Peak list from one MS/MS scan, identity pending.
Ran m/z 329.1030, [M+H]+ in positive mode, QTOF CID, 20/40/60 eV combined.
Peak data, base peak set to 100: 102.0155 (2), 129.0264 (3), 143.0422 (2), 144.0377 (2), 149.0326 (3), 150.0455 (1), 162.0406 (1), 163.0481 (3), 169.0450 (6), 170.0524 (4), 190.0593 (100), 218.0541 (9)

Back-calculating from [M+H]+, 329.1030 - 1.0073 yields a neutral mass of 328.0957 Da.
formula_candidates=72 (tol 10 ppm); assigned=C14H12F4N4O; error=+3.0 ppm; rdbe=9
Annotated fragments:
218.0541 C8H7F3N3O+, loss of C6H6FN
170.0524 C7H6F2N3+, loss of C7H7F2NO
129.0264 C5H3F2N2+, loss of C9H10F2N2O
Assign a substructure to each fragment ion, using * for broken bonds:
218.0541 *C(=O)CN(C)c1nccc(C(F)(F)F)n1
In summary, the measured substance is CN(CC(=O)Nc1cccc(F)c1)c1nccc(C(F)(F)F)n1, of composition C14H12F4N4O.
A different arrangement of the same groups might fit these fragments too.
